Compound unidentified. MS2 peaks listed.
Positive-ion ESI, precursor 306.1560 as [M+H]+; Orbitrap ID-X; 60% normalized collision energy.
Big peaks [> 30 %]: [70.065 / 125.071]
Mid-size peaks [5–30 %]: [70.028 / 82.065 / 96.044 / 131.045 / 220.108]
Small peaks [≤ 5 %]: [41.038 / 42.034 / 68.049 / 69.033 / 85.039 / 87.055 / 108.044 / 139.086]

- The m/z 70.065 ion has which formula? C4H8N+
- Which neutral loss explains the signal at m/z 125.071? C8H11N3O2
- Key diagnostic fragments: 70.065 = pyrrolinium (proline/pyrrolidine immonium)
- Elemental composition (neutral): C14H19N5O3
- Double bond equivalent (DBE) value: 8
- SMILES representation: n1c(C)cc(C)nc1OC1CCN(C(=O)N2CCNC2=O)C1
